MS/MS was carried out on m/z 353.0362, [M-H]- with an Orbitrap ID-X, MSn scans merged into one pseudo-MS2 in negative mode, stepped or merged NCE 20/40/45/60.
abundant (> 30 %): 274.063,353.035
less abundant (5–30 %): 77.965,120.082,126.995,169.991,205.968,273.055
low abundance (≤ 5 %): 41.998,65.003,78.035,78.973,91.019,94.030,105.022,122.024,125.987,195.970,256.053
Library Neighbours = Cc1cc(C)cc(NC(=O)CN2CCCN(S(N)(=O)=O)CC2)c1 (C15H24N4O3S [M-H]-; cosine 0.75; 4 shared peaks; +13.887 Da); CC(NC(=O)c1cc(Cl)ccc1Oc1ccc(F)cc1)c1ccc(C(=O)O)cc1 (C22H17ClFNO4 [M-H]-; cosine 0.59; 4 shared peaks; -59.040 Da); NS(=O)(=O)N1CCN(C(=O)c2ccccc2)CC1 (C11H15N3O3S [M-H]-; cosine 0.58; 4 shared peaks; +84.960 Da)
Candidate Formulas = C15H15ClN2O4S (-1.8 ppm), C10H15ClF4N2O3S (+1.9 ppm), C16H16ClFN2S2 (+2.1 ppm), C12H10N4O9 (-3.7 ppm); 77 CHNOPSFCl formulas within 5 ppm
Formula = C15H15ClN2O4S
Fragments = 274.063 C15H13ClNO2-, 205.968 C6H5ClNO3S-, 169.991 C6H4NO3S-, 126.995 C6H4ClO-, 77.965 NO2S-
Name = Xipamide
Smiles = NS(=O)(=O)c1cc(C(=O)Nc2c(C)cccc2C)c(O)cc1Cl
